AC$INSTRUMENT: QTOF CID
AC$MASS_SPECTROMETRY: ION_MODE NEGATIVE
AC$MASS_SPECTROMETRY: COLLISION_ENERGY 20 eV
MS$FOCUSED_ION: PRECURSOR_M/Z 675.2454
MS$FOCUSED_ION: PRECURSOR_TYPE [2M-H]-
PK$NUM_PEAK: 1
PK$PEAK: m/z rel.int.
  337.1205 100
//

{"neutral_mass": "338.1267", "formula": "C19H18N2O4"}
